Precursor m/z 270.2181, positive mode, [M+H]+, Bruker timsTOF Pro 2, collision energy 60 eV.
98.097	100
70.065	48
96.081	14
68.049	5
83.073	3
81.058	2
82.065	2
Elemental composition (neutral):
C14H27N3O2
Fragment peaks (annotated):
98.097 C6H12N+; 96.081 C6H10N+; 70.065 C4H8N+
Neutral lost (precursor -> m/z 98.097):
C8H16N2O2
Suggested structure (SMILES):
CN1CCCC(N2CCN(C(=O)C(C)(C)O)CC2)C1
